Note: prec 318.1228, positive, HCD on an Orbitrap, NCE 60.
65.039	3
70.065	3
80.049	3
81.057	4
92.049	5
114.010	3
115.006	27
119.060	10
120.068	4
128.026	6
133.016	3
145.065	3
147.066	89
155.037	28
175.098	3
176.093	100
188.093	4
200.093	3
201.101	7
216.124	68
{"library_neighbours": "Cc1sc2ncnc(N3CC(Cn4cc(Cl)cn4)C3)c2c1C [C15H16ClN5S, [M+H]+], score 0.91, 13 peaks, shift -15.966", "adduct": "[M+H]+", "candidate_formulas": "C14H16ClN7 (-0.2 ppm), C10H21ClFN3O5 (+0.5 ppm), C13H20ClN3O4 (+4.1 ppm); 27 CHNOPSFCl formulas within 5 ppm", "formula": "C14H16ClN7", "fragments": "216.124 C11H14N5+, 201.101 C10H11N5+, 176.093 C8H10N5+, 155.037 C7H8ClN2+, 147.066 C7H7N4+, 128.026 C6H7ClN+, 119.060 C7H7N2+, 115.006 C4H4ClN2+", "rdbe": "10", "smiles": "Cc1nc(N2CC(Cn3cc(Cl)cn3)C2)c2cnn(C)c2n1"}
